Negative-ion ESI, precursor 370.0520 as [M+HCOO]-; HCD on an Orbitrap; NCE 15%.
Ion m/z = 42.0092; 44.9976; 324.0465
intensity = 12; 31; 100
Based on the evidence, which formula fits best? C12H16BrN5O
Canonical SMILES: CCCn1nnnc1NCc1cc(Br)ccc1OC
